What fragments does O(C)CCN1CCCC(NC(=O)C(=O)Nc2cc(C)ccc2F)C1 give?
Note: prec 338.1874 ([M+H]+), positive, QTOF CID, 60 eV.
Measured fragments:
77.039,0.09;
80.050,0.07;
82.030,0.07;
82.066,0.54;
84.082,0.56;
88.076,0.06;
96.081,0.09;
97.046,0.17;
97.089,0.13;
108.082,0.09;
110.097,0.68;
114.092,0.08;
124.056,0.19;
125.071,0.10;
142.123,0.21;
153.103,1.00
CCS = 191.7
